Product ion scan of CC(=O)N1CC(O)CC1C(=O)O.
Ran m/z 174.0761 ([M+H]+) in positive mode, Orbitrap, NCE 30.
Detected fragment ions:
[86.0597,100] C4H8NO+
[128.0703,10] C6H10NO2+
[132.0653,8] C5H10NO3+
[68.0492,7] C4H6N+
[43.0177,3] C2H3O+
